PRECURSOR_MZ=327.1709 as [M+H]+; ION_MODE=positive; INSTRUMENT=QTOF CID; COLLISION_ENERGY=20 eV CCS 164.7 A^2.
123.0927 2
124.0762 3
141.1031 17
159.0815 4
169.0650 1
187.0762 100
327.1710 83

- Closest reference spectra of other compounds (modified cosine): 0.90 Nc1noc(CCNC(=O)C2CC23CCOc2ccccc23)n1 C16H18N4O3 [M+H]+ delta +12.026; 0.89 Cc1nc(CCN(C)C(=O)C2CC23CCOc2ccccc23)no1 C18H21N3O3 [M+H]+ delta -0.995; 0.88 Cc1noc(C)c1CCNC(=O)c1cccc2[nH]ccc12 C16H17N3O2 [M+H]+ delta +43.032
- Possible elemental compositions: C12H28ClN4O2P (-0.7 ppm), C19H22N2O3 (+1.8 ppm), C16H29ClF2S (-3.2 ppm); 38 CHNOPSFCl formulas within 10 ppm
- Proposed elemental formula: C19H22N2O3
- Write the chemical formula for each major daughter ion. 187.0762 C12H11O2+, 159.0815 C11H11O+, 141.1031 C7H13N2O+, 124.0762 C7H10NO+
- Write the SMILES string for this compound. Cc1noc(C)c1CCNC(=O)C1CC12CCOc1ccccc12
